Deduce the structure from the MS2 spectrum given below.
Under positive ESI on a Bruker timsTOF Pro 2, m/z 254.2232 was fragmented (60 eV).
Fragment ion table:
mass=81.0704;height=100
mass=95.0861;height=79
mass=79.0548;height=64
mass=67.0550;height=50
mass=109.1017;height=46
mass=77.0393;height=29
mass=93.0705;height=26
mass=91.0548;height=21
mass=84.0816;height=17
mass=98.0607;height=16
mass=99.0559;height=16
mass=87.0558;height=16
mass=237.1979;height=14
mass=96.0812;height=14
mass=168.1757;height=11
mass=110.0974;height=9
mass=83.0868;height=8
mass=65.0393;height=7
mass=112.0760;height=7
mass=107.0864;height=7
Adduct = [M+H]+
Formula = C14H27N3O
Smiles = NCCNC(=O)N1CCCC2(CCCCC2)CC1
